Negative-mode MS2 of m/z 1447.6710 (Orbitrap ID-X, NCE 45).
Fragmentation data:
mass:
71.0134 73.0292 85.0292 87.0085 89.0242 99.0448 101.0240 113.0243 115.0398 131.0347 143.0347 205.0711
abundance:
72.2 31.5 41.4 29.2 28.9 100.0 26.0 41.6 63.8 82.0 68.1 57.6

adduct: [M-H]-
formula: C69H108O32
groups: carboxylic acid, ester, alcohol, glycoside
smiles: CC=C(C)C(=O)OC1C(OC(=O)C(C)=CC)C23C(O)CC4(C)C5(C)CCC6C(C)(C)C(OC7OC(C(=O)O)C(O)C(OC8OC(CO)C(O)C(O)C8OC8OC(C)C(O)C(O)C8OC8OCC(O)C(O)C8O)C7OC7OC(CO)C(O)C(O)C7O)CCC6(C)C5CCC4(OC2O)C3CC1(C)C
main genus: Maesa
